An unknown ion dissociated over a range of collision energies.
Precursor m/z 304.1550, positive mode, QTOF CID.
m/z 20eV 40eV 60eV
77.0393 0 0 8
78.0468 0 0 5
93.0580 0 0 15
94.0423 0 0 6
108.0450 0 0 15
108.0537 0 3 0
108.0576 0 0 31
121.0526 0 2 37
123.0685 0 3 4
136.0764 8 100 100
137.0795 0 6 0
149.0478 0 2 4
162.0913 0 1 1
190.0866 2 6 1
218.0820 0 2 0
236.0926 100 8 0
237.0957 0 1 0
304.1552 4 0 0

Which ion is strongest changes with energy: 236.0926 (C12H14NO4+) at the low end, 136.0764 (C8H10NO+) at the high end.
1. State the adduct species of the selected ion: [M+H]+
2. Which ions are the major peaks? 236.0926 C12H14NO4+, 136.0764 C8H10NO+, 121.0526 C7H7NO+, 108.0576 C7H8O+, 108.0450 C6H6NO+, 93.0580 C6H7N+
3. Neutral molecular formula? C17H21NO4
4. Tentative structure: COc1ccc(N2CC(C(=O)OC(C)C3CC3)CC2=O)cc1
